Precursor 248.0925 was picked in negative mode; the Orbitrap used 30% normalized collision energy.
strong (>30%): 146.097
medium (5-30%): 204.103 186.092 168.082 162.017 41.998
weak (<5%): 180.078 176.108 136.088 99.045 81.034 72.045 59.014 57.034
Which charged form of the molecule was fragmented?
[M-H]-
Monoisotopic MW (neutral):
249.1001
What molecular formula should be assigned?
C13H15NO4
Ion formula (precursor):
C13H14NO4-
Can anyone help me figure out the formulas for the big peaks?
204.103 C12H14NO2-, 186.092 C12H12NO-, 168.082 C12H10N-, 146.097 C10H12N-, 41.998 CNO-
Annotation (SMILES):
OC(=O)C1C(C)OCC(=O)N1Cc1ccccc1
